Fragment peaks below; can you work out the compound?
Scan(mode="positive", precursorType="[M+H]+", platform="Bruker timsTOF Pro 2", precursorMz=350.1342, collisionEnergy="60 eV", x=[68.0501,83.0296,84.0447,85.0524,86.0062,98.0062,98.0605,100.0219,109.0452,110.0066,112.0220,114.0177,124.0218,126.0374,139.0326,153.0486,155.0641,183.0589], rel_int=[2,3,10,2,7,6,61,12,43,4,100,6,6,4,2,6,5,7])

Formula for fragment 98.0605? C5H8NO+
The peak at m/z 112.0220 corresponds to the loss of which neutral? C12H15FN2O2
Do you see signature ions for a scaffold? 109.0452 = fluorobenzyl
Molecular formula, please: C17H20FN3O2S
Candidate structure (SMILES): CN(Cc1ccccc1F)C(=O)CN1CCOC(c2nccs2)C1
